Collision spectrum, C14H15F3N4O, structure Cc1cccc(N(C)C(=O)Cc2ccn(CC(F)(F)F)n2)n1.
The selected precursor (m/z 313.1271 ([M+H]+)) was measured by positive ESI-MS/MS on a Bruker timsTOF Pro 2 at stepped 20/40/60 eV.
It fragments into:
{"masses": [92.0499, 94.0531, 108.0686, 110.0217, 121.0764, 123.0921, 163.0481, 191.0431, 313.1275], "heights": [8, 3, 8, 4, 2, 100, 40, 5, 16]}
